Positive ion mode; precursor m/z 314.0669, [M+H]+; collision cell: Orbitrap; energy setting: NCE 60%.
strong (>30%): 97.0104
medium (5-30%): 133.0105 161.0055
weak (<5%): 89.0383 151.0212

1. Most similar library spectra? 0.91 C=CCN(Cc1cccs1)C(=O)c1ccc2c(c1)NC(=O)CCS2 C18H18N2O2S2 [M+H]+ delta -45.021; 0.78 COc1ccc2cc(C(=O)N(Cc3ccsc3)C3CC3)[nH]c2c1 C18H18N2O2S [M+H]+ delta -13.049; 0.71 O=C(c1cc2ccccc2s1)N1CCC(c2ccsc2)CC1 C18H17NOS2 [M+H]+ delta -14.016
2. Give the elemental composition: C17H15NOS2
3. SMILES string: N(Cc1ccsc1)(C(=O)c1cc2ccccc2s1)C1CC1
